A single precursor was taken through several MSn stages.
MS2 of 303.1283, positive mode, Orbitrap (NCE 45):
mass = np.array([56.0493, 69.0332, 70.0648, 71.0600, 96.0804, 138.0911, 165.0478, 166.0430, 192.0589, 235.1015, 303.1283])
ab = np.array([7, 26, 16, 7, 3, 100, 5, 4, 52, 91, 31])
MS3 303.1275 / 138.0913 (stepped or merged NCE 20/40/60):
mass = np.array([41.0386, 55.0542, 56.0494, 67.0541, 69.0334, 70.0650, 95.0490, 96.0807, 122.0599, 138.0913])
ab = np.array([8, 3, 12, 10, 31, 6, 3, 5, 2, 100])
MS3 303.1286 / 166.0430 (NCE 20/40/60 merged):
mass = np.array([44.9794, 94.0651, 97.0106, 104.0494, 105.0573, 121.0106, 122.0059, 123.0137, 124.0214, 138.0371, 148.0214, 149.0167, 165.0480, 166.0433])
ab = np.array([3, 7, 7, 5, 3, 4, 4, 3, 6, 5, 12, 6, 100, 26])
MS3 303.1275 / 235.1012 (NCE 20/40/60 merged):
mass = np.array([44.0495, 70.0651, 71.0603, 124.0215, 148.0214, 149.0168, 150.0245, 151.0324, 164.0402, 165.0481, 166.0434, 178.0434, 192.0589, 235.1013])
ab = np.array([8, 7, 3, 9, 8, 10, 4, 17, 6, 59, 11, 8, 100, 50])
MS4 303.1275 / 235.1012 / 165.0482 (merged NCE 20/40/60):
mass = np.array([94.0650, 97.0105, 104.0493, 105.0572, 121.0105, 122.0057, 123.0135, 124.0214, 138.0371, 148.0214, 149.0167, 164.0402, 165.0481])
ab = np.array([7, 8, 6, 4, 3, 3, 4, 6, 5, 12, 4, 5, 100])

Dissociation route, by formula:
C15H19N4OS+, minus C7H7N3S gives C8H12NO+
C15H19N4OS+, minus C8H11NO gives C7H8N3S+
C15H19N4OS+, minus C4H4O gives C11H15N4S+
ADDUCT	[M+H]+
FORMULA	C15H18N4OS
SMILES	Cc1csc2c(N3CCN(C(=O)C4CC4)CC3)ncnc12
